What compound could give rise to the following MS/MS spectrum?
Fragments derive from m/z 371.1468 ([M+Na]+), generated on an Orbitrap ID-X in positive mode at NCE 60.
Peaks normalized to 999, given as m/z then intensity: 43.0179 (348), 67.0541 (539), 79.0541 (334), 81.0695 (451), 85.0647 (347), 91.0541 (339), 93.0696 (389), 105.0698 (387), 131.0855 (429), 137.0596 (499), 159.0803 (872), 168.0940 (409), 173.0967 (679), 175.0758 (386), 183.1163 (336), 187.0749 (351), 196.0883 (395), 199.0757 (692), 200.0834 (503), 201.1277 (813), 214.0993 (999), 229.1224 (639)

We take [M+Na]+, so the intact neutral weighs 371.1468 - 22.9892 = 348.1576 Da.
Entry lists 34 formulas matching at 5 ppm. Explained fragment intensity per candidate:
C19H24O6 +0.8 ppm, 100%
C10H18F2N10O2 -1.9 ppm, 100%
C20H20N4O2 -3.0 ppm, 100%
C11H22FN8O2P -3.3 ppm, 100%
C20H25FO2S +4.7 ppm, 100%
Equal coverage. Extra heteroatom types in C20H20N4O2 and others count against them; C19H24O6 stands (+0.8 ppm, RDBE 8).
Key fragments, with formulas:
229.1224 C15H17O2+, loss of C4H7NaO4
214.0993 C14H14O2+, loss of C5H10NaO4
201.1277 C14H17O+, loss of C5H7NaO5
199.0757 C13H11O2+, loss of C6H13NaO4
173.0967 C12H13O+, loss of C7H11NaO5
159.0803 C11H11O+, loss of C8H13NaO5
67.0541 C5H7+, loss of C14H17NaO6
In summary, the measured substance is CC(=O)OC1CCC(C)C2(C)C(OC(C)=O)c3c(C)coc3C(=O)C12, of composition C19H24O6.
Some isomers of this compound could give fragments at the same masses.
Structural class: Sesquiterpenoids
